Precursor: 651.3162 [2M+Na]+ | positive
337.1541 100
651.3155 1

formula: C18H22N2O3
rdbe: 9
instrument: Bruker timsTOF Pro 2
collision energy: 20/40/60 eV combined
ccs: 257.0
